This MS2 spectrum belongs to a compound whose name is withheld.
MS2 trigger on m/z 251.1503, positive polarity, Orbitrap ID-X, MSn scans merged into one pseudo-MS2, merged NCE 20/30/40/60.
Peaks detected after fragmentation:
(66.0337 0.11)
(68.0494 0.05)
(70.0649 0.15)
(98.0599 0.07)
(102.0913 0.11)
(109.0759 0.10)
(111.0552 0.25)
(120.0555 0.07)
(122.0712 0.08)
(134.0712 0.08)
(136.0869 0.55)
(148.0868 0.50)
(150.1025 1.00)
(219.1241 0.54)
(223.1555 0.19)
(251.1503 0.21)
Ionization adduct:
[M+H]+
What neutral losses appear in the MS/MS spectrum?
CO (carbon monoxide) to 223.1555, CH4O (methanol) to 219.1241
Chemical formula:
C12H18N4O2
Proposed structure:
COCCN1CCN(c2nccc(C)n2)CC1=O
Annotated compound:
1-(2-methoxyethyl)-4-(4-methylpyrimidin-2-yl)piperazin-2-one
